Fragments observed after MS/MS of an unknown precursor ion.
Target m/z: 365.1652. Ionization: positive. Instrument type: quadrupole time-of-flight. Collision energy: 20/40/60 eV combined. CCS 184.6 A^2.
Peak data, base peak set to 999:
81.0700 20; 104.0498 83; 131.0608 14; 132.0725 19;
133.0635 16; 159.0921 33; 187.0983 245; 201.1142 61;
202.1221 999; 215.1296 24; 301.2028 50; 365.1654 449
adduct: [M+H]+
formula: C17H24N4O3S
smiles: CC(C)c1n[nH]c(-c2ccccc2NS(=O)(=O)CC2CCCCO2)n1
name: 1-(oxan-2-yl)-N-{2-[3-(propan-2-yl)-1H-1,2,4-triazol-5-yl]phenyl}methanesulfonamide
